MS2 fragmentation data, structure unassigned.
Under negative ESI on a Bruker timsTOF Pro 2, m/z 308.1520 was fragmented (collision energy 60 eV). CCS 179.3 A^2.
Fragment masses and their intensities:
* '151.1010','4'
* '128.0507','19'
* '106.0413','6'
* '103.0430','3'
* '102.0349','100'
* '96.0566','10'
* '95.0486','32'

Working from [M-H]-: M = 308.1520 + 1.0073 = 309.1593 Da.
Elemental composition C17H19N5O (+1.0 ppm, RDBE 11), picked from 21 formulas within 10 ppm.
Peak-by-peak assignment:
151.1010 C7H11N4-, loss of C10H7NO
128.0507 C9H6N-, loss of C8H12N4O
106.0413 C5H4N3-, loss of C12H14N2O
102.0349 C7H4N-, loss of C10H14N4O
96.0566 C4H6N3-, loss of C13H12N2O
95.0486 C6H7O-, loss of C11H11N5
Annotation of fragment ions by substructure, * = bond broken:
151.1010 *NC1CCc2nnc(C)n2C1
128.0507 *CCc1ccc(C#N)cc1
102.0349 *c1ccc(C#N)cc1
Pretty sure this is Cc1nnc2n1CC(NC(=O)CCc1ccc(C#N)cc1)CC2 - formula checks out as C17H19N5O.
